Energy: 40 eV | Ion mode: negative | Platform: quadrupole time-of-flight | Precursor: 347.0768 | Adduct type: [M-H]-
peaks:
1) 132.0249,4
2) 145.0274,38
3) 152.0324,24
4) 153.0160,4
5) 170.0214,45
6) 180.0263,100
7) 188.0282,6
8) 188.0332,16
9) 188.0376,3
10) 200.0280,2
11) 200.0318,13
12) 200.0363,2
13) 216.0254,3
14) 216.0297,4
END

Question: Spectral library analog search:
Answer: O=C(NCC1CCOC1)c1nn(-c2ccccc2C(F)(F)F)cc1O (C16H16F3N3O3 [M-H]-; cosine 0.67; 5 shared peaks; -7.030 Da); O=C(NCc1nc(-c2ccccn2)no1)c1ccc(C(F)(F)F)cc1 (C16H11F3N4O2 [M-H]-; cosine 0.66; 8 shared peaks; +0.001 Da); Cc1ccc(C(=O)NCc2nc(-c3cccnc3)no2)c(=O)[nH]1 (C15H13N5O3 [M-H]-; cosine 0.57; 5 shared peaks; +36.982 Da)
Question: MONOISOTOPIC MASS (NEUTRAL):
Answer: 348.0834
Question: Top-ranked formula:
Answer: C16H11F3N4O2
Question: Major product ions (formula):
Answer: 188.0332 C8H5F3NO-, 180.0263 C9H4F2NO-, 170.0214 C8H3F3N-, 153.0160 C8H3F2O-, 145.0274 C7H4F3-
Question: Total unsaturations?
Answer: 12
Question: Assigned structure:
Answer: O=C(NCc1nc(-c2ccccn2)no1)c1cccc(C(F)(F)F)c1
